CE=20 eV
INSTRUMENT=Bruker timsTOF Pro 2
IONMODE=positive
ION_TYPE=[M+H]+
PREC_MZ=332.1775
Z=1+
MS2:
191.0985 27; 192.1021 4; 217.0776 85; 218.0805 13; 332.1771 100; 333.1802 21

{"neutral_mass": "331.1696", "formula": "C18H22FN3O2", "rdbe": "9", "name": "1-(4-fluorophenyl)-3,5-dimethyl-N-[(oxan-3-yl)methyl]-1H-pyrazole-4-carboxamide", "smiles": "Cc1nn(-c2ccc(F)cc2)c(C)c1C(=O)NCC1CCCOC1"}
